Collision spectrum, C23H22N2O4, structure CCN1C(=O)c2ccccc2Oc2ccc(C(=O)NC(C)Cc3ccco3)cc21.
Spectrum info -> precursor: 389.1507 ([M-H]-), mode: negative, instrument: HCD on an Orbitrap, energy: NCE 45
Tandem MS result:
+++ [above 30% of base peak]: 238.0862	256.0969 | ++ [5-30%]: 41.9980	209.0465	210.0552	212.0710	307.1078
